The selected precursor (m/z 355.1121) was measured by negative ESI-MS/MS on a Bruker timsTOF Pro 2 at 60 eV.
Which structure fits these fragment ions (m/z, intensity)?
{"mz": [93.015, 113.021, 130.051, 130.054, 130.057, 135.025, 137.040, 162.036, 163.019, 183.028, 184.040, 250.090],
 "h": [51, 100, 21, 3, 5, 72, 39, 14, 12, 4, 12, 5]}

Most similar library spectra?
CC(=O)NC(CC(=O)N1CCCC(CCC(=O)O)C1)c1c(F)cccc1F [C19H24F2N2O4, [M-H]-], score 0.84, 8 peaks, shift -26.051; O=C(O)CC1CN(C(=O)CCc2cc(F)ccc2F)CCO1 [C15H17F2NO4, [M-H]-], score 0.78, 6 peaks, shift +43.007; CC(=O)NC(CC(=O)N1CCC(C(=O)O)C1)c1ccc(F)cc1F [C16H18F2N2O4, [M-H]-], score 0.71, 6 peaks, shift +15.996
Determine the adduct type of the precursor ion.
[M-H]-
Mass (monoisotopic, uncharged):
356.1184
Formula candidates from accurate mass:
C15H23ClF2O5 (-2.3 ppm), C16H18F2N2O5 (+2.8 ppm), C24H17FO2 (-5.3 ppm), C15H16N8OS (+7.3 ppm), C13H20ClF3N4O2 (-9.3 ppm); 97 CHNOPSFCl formulas within 10 ppm
Proposed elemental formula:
C16H18F2N2O5
Formula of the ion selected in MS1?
C16H17F2N2O5-
For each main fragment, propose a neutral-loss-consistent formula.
184.040 C11H6NO2-, 162.036 C9H5FNO-, 130.051 C5H8NO3-, 113.021 C6H3F2-, 93.015 C6H2F-
Structural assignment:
CC(=O)NC(CC(=O)N1CCOCC1C(=O)O)c1c(F)cccc1F
